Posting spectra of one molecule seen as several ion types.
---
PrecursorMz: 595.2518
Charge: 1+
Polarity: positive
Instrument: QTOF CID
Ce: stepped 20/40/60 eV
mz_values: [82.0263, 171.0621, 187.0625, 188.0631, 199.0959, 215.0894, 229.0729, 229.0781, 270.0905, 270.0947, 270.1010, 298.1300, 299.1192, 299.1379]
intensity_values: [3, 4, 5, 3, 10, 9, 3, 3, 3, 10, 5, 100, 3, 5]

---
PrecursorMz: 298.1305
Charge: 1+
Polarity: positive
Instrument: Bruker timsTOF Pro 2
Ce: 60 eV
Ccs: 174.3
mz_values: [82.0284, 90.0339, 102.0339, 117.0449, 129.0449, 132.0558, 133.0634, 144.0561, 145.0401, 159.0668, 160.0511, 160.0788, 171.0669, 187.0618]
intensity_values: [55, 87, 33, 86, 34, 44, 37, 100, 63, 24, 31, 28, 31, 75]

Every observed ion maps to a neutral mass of 297.1223 from 595.2518 as [2M+H]+; 297.1232 from 298.1305 as [M+H]+.
{"formula": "C15H15N5O2", "fragments": "from the [M+H]+ precursor, 187.0618 C9H7N4O+, 144.0561 C8H6N3+, 129.0449 C8H5N2+, 90.0339 C6H4N+, 82.0284 C4H4NO+", "smiles": "CCn1cnnc1-c1cccc(NC(=O)c2cc(C)no2)c1"}
